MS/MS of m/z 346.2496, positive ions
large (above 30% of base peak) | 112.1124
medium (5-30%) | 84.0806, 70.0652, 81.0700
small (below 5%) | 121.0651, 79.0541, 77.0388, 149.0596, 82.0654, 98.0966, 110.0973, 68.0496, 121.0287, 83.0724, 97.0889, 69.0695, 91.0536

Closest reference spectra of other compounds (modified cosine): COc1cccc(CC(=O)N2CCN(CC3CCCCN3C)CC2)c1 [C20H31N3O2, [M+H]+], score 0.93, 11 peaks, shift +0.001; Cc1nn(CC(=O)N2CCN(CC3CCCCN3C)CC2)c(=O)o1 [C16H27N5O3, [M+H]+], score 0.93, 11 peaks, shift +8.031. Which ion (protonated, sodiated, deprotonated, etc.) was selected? [M+H]+. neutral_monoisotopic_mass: 345.2416. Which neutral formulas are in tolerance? C20H31N3O2 (+2.0 ppm), C18H36NO3P (-2.8 ppm), C19H36ClNO2 (-3.3 ppm); 15 CHNOPSFCl formulas within 10 ppm. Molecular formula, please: C20H31N3O2. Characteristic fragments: 84.0806 = tetrahydropyridinium (piperidine type); 77.0388 = phenyl. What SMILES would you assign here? CCOc1cccc(C(=O)N2CCN(CC3CCCCN3C)CC2)c1. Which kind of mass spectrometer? Bruker timsTOF Pro 2. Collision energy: 60 eV. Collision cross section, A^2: 184.5.
